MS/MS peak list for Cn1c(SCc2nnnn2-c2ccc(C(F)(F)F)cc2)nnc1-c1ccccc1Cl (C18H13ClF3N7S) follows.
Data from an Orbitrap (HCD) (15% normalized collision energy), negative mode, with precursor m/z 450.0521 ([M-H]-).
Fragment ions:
mz,Height
201.9936,6
224.0047,10
407.0349,100
